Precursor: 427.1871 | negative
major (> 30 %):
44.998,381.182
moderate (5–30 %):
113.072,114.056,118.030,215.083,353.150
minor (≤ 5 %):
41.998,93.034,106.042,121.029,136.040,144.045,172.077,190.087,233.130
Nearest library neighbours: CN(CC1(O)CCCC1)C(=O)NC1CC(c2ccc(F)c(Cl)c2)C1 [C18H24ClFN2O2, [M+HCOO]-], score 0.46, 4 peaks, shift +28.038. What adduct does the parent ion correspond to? [M+HCOO]-. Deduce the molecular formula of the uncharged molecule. C22H26N2O4. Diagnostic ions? 41.998 = cyanate. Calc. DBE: 11. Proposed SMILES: CCOc1ccccc1C(=O)N1CCCC1C(=O)NCCc1ccc(O)cc1. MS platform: Orbitrap ID-X. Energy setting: merged NCE 15/20/60.
